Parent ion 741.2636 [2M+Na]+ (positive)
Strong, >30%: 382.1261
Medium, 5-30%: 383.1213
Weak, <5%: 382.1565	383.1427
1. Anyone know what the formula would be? C19H21NO6
2. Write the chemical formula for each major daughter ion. 382.1261 C19H21NNaO6+
3. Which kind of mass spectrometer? Bruker timsTOF Pro 2
4. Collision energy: 40 eV
5. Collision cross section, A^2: 243.6
